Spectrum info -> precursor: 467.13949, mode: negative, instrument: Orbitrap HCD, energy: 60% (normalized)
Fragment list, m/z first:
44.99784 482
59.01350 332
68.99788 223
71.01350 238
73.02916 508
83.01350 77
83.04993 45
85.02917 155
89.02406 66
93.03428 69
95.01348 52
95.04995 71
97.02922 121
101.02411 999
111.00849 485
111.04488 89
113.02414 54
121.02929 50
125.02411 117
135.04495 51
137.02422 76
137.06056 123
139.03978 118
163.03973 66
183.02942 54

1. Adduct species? [M+HCOO]-
2. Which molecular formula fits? C17H26O12
3. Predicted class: Lipids and lipid-like molecules > Prenol lipids > Terpene glycosides
4. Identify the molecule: Lamalbid
5. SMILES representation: C1(OC2OC(CO)C(O)C(O)C2O)OC=C(C(=O)OC)C2C(O)C(O)C(C)(O)C12
6. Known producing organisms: Lamium album, Lamium amplexicaule, among others
